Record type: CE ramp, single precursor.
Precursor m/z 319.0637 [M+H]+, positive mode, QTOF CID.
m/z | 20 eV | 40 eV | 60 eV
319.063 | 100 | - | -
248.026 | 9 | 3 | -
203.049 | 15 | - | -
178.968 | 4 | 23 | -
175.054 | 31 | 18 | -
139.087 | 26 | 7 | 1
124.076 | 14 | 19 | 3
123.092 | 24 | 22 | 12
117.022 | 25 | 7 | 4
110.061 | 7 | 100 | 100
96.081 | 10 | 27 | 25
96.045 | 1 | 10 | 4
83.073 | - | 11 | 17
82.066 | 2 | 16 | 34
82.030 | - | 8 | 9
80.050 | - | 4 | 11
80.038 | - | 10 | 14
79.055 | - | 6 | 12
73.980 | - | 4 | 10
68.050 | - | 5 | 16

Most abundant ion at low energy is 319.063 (C11H16ClN4O3S+); at high energy it is 110.061 (C6H8NO+).
- Fragment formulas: 203.049 C7H11N2O3S+, 178.968 C4H4ClN2O2S+, 175.054 C6H11N2O2S+, 139.087 C7H11N2O+, 124.076 C7H10NO+, 123.092 C7H11N2+, 117.022 C4H6ClN2+, 110.061 C6H8NO+
- Best-fit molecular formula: C11H15ClN4O3S
- SMILES: Cn1ncc(Cl)c1S(=O)(=O)N1CCCC2C(=O)NCC21
